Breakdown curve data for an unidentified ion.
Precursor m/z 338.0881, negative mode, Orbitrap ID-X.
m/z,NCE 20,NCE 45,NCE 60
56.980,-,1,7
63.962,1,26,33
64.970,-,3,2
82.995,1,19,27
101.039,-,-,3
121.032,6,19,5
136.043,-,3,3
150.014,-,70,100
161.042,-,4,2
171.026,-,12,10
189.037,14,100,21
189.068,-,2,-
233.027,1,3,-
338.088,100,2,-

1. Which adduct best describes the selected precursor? [M-H]-
2. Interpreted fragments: 189.037 C11H9OS-; 171.026 C11H7S-; 121.032 C4H9O2S-; 82.995 C4H3S-; 63.962 O2S-
3. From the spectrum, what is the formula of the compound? C16H21NO3S2
4. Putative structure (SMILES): CC(C)CS(=O)(=O)NCc1ccc(C(O)c2ccccc2)s1
